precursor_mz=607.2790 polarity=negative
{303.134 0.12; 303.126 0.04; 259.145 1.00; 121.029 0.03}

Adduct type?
[2M-H]-
Give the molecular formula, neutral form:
C16H20N2O4
Which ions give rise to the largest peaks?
303.134 C16H19N2O4-; 259.145 C15H19N2O2-
Propose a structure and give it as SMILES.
CC(=O)N(C)C1CCN(C(=O)c2ccc(C(=O)O)cc2)CC1
Compound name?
4-[4-(N-methylacetamido)piperidine-1-carbonyl]benzoic acid
Instrument:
Bruker timsTOF Pro 2
Energy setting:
60 eV
CCS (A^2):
240.2
